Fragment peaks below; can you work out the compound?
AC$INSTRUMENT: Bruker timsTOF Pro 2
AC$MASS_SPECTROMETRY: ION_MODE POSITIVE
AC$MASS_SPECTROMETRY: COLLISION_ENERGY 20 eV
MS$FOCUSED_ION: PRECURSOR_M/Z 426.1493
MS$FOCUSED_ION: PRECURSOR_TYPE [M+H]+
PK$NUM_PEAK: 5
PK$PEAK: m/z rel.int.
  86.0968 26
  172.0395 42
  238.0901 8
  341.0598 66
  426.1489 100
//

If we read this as [M+H]+, the neutral should be 426.1493 - 1.0073 = 425.1420 Da.
Elemental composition C22H23N3O4S (+2.6 ppm, RDBE 13), picked from 191 formulas within 10 ppm.
Explaining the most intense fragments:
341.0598 C17H13N2O4S+, loss of piperidine (C5H11N)
238.0901 C12H16NO2S+, loss of C10H8N2O2
172.0395 C10H6NO2+, loss of C12H18N2O2S
86.0968 C5H12N+, loss of C17H12N2O4S
Fragment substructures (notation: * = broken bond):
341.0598 *S(=O)(=O)c1ccccc1CNC(=O)c1cc(O)nc2ccccc12
238.0901 *Cc1ccccc1S(=O)(=O)N1CCCCC1
172.0395 *C(=O)c1cc(O)nc2ccccc12
86.0968 *N1CCCCC1
The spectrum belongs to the C22H23N3O4S compound C(=O)(NCc1ccccc1S(=O)(=O)N1CCCCC1)c1cc(O)nc2ccccc12.
Exact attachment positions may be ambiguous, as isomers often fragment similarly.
